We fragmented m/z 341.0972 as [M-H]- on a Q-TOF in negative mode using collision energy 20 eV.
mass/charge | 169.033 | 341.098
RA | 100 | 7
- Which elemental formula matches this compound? C18H18N2O3S
- Main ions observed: 169.033 C8H9O2S-
- Give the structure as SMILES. Cc1ccc(S(=O)(=O)Nc2c(C)noc2-c2ccccc2)cc1C
